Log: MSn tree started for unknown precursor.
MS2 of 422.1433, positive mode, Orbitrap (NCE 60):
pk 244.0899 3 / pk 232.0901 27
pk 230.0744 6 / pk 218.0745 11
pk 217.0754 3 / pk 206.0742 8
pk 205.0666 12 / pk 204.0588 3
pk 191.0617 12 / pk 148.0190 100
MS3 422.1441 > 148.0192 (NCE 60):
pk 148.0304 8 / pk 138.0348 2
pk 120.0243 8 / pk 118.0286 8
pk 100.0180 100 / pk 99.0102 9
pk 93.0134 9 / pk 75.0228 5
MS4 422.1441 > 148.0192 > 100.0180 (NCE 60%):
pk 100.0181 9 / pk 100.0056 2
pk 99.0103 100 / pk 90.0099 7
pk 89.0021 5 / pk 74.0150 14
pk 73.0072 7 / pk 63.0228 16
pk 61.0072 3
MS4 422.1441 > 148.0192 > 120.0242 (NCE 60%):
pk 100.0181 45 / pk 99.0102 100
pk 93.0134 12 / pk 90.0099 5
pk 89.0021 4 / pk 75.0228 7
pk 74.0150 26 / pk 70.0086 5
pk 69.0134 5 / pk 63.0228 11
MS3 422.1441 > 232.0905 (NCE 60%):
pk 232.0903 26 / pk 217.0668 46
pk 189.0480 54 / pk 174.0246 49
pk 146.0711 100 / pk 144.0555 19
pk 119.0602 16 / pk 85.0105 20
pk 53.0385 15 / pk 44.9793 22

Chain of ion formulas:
C22H21FN5OS+ -(C14H18N4S)-> C8H3FNO+ -(CHFO)-> C7H2N+
C22H21FN5OS+ -(C14H18N4S)-> C8H3FNO+ -(CO)-> C7H3FN+
C22H21FN5OS+ -(C10H7FN2O)-> C12H14N3S+
{"adduct": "[M+H]+", "formula": "C22H20FN5OS", "smiles": "CCc1csc(-c2ccc(N3CCN(C(=O)c4ccc(C#N)cc4F)CC3)nc2)n1", "name": "4-({4-[5-(4-ETHYL-1,3-THIAZOL-2-YL)-2-PYRIDYL]PIPERAZINO}CARBONYL)-3-FLUOROBENZONITRILE"}
